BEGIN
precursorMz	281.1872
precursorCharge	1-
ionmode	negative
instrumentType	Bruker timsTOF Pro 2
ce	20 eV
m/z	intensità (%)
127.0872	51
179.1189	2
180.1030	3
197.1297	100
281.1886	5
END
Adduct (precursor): [M-H]-
Mass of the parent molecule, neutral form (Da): 282.1943
MolecularFormula: C15H26N2O3
Which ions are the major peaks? 197.1297 C10H17N2O2-, 127.0872 C6H11N2O-
Which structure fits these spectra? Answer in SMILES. O=C(CCC)N1CCCCC1C(=O)NC1CC(C)(O)C1
